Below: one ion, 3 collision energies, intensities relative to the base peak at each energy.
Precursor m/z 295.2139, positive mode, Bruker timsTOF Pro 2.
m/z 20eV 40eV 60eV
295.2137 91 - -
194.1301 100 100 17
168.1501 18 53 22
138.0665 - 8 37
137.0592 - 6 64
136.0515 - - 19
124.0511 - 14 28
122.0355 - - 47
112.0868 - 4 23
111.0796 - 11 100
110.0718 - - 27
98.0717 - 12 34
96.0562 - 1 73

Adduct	[M+H]+
Formula	C15H26N4O2
Smiles	Cn1nc(CC(C)(C)C)cc1NC(=O)NCC1CCCO1
